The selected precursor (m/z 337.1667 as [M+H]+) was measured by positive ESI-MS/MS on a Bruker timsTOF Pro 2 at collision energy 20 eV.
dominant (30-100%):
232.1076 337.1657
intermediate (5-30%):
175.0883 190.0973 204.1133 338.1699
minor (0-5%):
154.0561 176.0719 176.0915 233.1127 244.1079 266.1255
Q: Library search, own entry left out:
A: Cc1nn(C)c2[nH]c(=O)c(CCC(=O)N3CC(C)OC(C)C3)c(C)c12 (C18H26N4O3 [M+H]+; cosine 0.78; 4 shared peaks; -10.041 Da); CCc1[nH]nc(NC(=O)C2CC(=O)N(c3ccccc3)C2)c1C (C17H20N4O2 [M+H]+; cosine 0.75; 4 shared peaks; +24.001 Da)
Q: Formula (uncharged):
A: C19H20N4O2
Q: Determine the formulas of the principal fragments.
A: 232.1076 C12H14N3O2+; 204.1133 C11H14N3O+; 190.0973 C10H12N3O+
Q: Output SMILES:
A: Cc1cc(=O)c(-c2noc(CCNc3ccccc3)n2)c2n1CCC2
